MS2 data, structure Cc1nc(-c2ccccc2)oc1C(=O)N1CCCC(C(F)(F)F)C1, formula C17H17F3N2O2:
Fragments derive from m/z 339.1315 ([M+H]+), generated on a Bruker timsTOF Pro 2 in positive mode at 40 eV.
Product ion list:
S [above 30% of base peak]: [105.0341,339.1321]
M [5-30%]: [77.0390,104.0502,130.0660,132.0815,152.0689,158.0607,186.0557,311.1372]
